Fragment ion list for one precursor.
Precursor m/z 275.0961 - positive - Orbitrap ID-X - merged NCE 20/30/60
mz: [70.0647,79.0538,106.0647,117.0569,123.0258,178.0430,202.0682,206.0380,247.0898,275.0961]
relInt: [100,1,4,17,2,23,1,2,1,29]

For [M+H]+ the neutral molecule weighs 275.0961 - 1.0073 = 274.0888.
Mass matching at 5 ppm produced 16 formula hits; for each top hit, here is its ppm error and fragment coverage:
C13H14N4OS 0.0 ppm, 100%
C12H16ClFN2O2 +1.4 ppm, 98%
C11H16FN2O3P +2.1 ppm, 98%
C10H15FN4O2S -4.2 ppm, 99%
The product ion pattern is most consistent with C13H14N4OS (mass error 0.0 ppm, RDBE 9).
Key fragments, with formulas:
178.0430 C8H8N3S+, loss of C5H7NO
70.0647 C4H8N+, loss of C9H7N3OS; pyrrolinium (proline/pyrrolidine immonium)
Result: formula C13H14N4OS, SMILES O=C(Nc1snnc1-c1ccccc1)C1CCCN1
